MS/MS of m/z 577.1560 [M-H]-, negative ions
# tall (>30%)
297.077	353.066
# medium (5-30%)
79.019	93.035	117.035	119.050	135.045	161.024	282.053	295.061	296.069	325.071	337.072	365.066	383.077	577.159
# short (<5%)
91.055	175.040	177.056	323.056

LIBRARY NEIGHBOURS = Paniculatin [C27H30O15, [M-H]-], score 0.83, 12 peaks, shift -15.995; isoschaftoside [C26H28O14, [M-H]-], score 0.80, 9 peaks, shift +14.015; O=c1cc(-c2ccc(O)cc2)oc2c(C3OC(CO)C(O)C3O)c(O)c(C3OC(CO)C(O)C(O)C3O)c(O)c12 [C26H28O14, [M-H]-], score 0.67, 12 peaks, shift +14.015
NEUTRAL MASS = 578.1636
CANDIDATE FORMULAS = C27H30O14 (-0.5 ppm), C26H24F5N6O2P (+2.5 ppm), C33H33ClFO2PS (+3.7 ppm), C25H34ClF6O2PS (+4.0 ppm), C17H24F6N10O4S (+4.5 ppm); 406 CHNOPSFCl formulas within 5 ppm
FORMULA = C27H30O14
RDBE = 13
CLASS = Flavonoids
NP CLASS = Shikimates and Phenylpropanoids / Flavonoids / Flavones
GROUPS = phenol, alcohol, benzene ring
SMILES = CC1OC(c2c(O)c(C3OC(CO)C(O)C(O)C3O)c3oc(-c4ccc(O)cc4)cc(=O)c3c2O)C(O)C(O)C1O
NAME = Isoviolanthin
MAIN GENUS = Angiopteris
INSTRUMENT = Orbitrap ID-X, MSn scans merged into one pseudo-MS2
COLLISION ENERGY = NCE 20/40/45/60 merged
